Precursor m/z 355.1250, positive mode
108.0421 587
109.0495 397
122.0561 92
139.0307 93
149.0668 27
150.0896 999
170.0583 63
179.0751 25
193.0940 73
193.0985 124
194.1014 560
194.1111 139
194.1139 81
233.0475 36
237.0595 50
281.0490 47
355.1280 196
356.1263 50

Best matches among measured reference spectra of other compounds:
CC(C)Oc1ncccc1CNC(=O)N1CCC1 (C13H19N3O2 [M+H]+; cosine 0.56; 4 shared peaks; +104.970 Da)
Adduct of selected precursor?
[M+Na]+
Candidate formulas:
C13H24F3O4P (-2.0 ppm), C20H25ClS (-2.3 ppm), C15H19F3N2O3 (+3.0 ppm), C15H22F2N2O2S (-3.7 ppm), C12H20N4O7 (+7.8 ppm); 63 CHNOPSFCl formulas within 10 ppm
Best-fit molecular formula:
C15H19F3N2O3
Proper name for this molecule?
2,2-dimethyl-3-{2-[2-(trifluoromethyl)phenoxy]propanamido}propanamide
Output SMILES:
CC(Oc1ccccc1C(F)(F)F)C(=O)NCC(C)(C)C(N)=O
MS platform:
Bruker timsTOF Pro 2
Collision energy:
40 eV
Collision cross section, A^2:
176.3
